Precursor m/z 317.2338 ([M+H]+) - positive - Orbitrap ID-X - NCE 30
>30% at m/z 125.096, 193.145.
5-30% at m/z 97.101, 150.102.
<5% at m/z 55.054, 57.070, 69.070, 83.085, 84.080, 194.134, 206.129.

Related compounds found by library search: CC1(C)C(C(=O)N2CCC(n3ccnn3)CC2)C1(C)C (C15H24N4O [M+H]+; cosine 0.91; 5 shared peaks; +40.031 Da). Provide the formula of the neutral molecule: C18H28N4O. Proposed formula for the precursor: C18H29N4O+. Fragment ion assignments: 193.145 C10H17N4+, 150.102 C8H12N3+, 125.096 C8H13O+, 97.101 C7H13+, 84.080 C5H10N+, 55.054 C4H7+. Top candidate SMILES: Cc1cc(C)nc(N2CCN(C(=O)C3C(C)(C)C3(C)C)CC2)n1.
